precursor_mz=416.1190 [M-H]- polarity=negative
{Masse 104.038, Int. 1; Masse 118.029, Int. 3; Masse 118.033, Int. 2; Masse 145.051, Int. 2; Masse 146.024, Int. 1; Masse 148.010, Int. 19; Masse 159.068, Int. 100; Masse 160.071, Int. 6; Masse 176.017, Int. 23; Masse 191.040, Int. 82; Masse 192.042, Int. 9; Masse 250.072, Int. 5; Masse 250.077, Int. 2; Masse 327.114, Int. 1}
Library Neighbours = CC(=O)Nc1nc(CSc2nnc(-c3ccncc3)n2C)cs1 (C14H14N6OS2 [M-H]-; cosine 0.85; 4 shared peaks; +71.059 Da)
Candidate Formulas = C14H27Cl2FN5O2P (-0.2 ppm), C22H19N5O2S (+0.8 ppm), C17H24ClN3O7 (-9.6 ppm); 179 CHNOPSFCl formulas within 10 ppm
Formula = C22H19N5O2S
Groups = amide, thioether, benzene ring, pyridine
Smiles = C(Sc1nnc(-c2ccncc2)n1C)C(=O)Nc1ccc(Oc2ccccc2)cc1
Instrument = Bruker timsTOF Pro 2
Collision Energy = 60 eV
Ccs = 201.1
